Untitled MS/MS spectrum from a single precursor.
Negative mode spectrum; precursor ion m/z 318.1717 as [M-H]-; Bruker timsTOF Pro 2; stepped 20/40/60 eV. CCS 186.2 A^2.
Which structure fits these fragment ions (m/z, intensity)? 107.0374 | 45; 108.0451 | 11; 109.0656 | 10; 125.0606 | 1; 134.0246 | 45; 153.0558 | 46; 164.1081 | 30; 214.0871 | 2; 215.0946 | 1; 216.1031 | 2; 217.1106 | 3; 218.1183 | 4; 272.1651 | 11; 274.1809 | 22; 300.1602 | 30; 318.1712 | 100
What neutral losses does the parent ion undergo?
H2O (water) to 300.1602
Formula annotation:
C18H25NO4
Translate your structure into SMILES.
CCC(C)Oc1cccc(NC(=O)C2CCCCC2C(=O)O)c1
